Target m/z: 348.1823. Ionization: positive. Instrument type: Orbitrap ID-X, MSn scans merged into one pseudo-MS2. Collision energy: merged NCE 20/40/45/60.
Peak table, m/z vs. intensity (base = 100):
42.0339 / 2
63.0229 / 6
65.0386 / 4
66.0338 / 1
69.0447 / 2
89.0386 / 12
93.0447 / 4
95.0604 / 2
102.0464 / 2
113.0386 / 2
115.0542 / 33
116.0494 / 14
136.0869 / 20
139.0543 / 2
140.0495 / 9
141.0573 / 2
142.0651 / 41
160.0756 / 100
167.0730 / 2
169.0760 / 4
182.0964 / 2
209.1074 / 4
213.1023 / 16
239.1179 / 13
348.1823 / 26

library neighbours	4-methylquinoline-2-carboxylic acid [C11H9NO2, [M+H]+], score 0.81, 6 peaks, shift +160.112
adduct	[M+H]+
formula	C20H21N5O
precursor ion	C20H22N5O+
fragments	239.1179 C15H15N2O+; 213.1023 C13H13N2O+; 209.1074 C14H13N2+; 169.0760 C11H9N2+; 142.0651 C10H8N+; 140.0495 C10H6N+; 136.0869 C7H10N3+; 93.0447 C5H5N2+
groups	amide, benzene ring, pyridine, piperazine, pyrimidine
smiles	Cc1ccc2nc(C(=O)N3CCN(c4ccnc(C)n4)CC3)ccc2c1
name	6-methyl-2-[4-(2-methylpyrimidin-4-yl)piperazine-1-carbonyl]quinoline
